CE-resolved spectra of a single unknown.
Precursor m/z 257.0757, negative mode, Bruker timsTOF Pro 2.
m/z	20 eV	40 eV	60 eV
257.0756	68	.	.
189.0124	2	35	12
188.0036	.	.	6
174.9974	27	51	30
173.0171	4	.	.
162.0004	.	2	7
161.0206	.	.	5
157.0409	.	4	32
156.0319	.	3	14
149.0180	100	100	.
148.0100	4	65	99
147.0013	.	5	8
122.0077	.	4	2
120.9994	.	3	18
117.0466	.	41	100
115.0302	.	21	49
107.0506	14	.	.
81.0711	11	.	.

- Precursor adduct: [M-H]-
- Formula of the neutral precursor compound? C14H14N2OS
- What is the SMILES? C#CCCCCC(=O)Nc1ccc2sncc2c1
- Proposed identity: N-(1,2-benzothiazol-5-yl)hept-6-ynamide
